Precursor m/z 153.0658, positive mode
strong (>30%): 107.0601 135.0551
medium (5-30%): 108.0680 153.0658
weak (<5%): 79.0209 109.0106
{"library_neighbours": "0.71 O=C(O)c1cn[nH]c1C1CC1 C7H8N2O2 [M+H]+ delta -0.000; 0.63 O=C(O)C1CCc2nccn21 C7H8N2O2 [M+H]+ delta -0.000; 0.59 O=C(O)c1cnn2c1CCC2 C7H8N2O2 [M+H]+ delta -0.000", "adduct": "[M+H]+", "neutral_mass": "152.0586", "formula": "C7H8N2O2", "fragments": "135.0551 C7H7N2O+, 108.0680 C6H8N2+, 107.0601 C6H7N2+", "smiles": "O=C(O)CCc1cnccn1", "name": "3-(Pyrazin-2-yl)propanoic acid", "instrument": "Orbitrap ID-X", "collision_energy": "30% (normalized)"}
